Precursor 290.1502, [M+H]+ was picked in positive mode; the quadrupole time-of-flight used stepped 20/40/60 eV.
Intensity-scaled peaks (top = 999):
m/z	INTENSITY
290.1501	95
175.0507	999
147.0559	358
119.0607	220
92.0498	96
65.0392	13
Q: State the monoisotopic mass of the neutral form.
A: 289.1426
Q: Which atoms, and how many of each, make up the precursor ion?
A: C15H20N3O3+
Q: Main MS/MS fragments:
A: 175.0507 C9H7N2O2+, 147.0559 C8H7N2O+, 119.0607 C7H7N2+
Q: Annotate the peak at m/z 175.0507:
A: C9H7N2O2+
Q: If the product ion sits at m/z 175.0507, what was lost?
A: C6H13NO
Q: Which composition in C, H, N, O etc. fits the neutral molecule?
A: C15H19N3O3
Q: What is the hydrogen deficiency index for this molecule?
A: 8
Q: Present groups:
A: amide; benzene ring; morpholine; imidazole
Q: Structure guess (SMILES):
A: CC1CN(C(=O)c2ccc3c(c2)[nH]c(=O)n3C)CC(C)O1
